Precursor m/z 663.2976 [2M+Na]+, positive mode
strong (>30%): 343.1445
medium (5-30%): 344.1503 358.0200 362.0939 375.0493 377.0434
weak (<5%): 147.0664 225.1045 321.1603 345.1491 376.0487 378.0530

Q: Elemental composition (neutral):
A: C17H21FN2O3
Q: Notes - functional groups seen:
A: alcohol; urea; benzene ring; aryl fluoride
Q: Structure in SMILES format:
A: C1C(CO)C=CC1NC(=O)NC1CCCOc2c(F)cccc21
Q: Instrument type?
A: Bruker timsTOF Pro 2
Q: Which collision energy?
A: 40 eV
Q: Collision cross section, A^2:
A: 237.5
